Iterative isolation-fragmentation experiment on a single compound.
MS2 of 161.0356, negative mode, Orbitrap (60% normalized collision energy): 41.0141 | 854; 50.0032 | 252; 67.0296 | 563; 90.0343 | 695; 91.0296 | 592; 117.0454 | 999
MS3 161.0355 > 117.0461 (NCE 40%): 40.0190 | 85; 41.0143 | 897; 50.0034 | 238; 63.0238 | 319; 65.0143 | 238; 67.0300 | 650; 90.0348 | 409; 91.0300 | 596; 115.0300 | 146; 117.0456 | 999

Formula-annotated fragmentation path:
C8H5N2O2- -(CO2)-> C7H5N2-
1. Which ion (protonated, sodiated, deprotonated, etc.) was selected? [M-H]-
2. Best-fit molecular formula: C8H6N2O2
3. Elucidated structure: O=C(O)c1ccc2cncn2c1
